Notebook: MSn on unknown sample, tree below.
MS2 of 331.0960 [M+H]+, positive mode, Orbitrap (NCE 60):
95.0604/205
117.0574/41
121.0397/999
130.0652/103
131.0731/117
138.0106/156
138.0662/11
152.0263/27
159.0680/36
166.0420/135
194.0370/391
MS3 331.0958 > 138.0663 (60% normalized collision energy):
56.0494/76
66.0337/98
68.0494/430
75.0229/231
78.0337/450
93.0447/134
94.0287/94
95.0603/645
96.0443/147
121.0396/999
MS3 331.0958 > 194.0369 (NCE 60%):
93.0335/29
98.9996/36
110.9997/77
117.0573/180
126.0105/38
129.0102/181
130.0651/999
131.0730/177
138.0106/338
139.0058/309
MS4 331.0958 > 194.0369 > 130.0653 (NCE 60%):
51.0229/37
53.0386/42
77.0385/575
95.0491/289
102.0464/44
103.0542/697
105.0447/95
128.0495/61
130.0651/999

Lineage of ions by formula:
C16H16ClN4O2+ -(C10H8ClNO)-> C6H8N3O+
C16H16ClN4O2+ -(C6H7N3O)-> C10H9ClNO+ -(CHClO)-> C9H8N+
formula: C16H15ClN4O2
smiles: O=C(Nc1cccnc1)NC1CC(=O)N(c2ccc(Cl)cc2)C1
